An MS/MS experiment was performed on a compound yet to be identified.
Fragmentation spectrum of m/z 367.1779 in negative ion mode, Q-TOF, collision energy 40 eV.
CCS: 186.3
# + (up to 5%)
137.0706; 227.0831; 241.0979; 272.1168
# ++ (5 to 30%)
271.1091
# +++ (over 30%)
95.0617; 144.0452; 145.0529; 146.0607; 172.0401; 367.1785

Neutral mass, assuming [M-H]-: 367.1779 + 1.0073 = 368.1852 Da.
58 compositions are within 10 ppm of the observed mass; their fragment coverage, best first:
C20H24N4O3 +0.9 ppm, 100%
C13H24N10OS -1.0 ppm, 100%
C15H25ClN8O +3.2 ppm, 100%
C14H25N8O2P +3.7 ppm, 100%
Rather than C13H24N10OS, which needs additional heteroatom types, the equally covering C20H24N4O3 is selected (+0.9 ppm, RDBE 11).
Annotated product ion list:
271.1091 C15H15N2O3-, loss of C5H8N2
241.0979 C14H13N2O2-, loss of C6H10N2O
227.0831 C13H11N2O2-, loss of C7H12N2O
172.0401 C10H6NO2-, loss of C10H17N3O
146.0607 C9H8NO-, loss of C11H15N3O2
144.0452 C9H6NO-, loss of C11H17N3O2
137.0706 C7H9N2O-, loss of C13H14N2O2
95.0617 C5H7N2-, loss of C15H16N2O3
Rough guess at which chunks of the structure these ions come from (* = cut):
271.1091 *CC1CN(C(=O)Cc2ccc3c(c2)NC(=O)C3)CCO1
227.0831 *CCN(C*)C(=O)Cc1ccc2c(c1)NC(=O)C2
172.0401 *C(=O)Cc1ccc2c(c1)NC(=O)C2
146.0607 *Cc1ccc2c(c1)NC(=O)C2
Candidate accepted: Cc1cc(C)n(CC2CN(C(=O)Cc3ccc4c(c3)NC(=O)C4)CCO2)n1, C20H24N4O3.
